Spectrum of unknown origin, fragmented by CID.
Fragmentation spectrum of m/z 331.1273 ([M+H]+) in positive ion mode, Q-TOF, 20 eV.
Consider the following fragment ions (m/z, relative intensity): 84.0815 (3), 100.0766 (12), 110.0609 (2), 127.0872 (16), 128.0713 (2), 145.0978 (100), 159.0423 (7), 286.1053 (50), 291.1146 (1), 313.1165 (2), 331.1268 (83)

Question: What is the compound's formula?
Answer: C15H17F3N2O3
Question: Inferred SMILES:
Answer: NC(=O)C1(O)CCCN(C(=O)Cc2ccc(C(F)(F)F)cc2)C1
